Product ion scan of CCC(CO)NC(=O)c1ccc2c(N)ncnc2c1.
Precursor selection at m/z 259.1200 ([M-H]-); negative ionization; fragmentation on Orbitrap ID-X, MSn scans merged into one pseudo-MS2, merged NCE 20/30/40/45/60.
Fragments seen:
<5%: 143.0488 [C8H5N3-]; 187.0625 [C9H7N4O-]; 198.0546 [C10H6N4O-]
5-30%: 41.0144; 41.9982 [CNO-]; 213.0782 [C11H9N4O-]; 227.0938 [C12H11N4O-]
>30%: 117.0459; 144.0566 [C8H6N3-]; 259.1200 [C13H15N4O2-]
